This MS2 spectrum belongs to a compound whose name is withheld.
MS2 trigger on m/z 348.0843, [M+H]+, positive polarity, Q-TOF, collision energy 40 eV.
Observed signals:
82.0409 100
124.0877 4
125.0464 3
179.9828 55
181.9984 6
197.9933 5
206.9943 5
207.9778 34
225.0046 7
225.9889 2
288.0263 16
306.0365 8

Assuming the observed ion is [M+H]+, M is 348.0843 - 1.0073 = 347.0770 Da.
Elemental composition C13H13ClF3N5O (+2.7 ppm, RDBE 8), picked from 95 formulas within 10 ppm.
Peak-by-peak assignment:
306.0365 C10H8ClF3N5O+, loss of propene (C3H6)
288.0263 C10H6ClF3N5+, loss of C3H8O
225.0046 C7H5ClF3N2O+, loss of C6H9N3
207.9778 C7H2ClF3NO+, loss of C6H12N4
206.9943 C7H3ClF3N2+, loss of C6H11N3O
181.9984 C6H4ClF3N+, loss of C7H10N4O
179.9828 C6H2ClF3N+, loss of C7H12N4O
Possible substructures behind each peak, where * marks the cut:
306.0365 *n1ncnc1CNC(=O)c1ncc(C(F)(F)F)cc1Cl
225.0046 *NC(=O)c1ncc(C(F)(F)F)cc1Cl
207.9778 *C(=O)c1ncc(C(F)(F)F)cc1Cl
181.9984 *c1ncc(C(F)(F)F)cc1Cl
Pretty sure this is 3-chloro-N-{[1-(propan-2-yl)-1H-1,2,4-triazol-5-yl]methyl}-5-(trifluoromethyl)pyridine-2-carboxamide, C13H13ClF3N5O, SMILES C(F)(F)(F)c1cnc(C(=O)NCc2ncnn2C(C)C)c(Cl)c1.
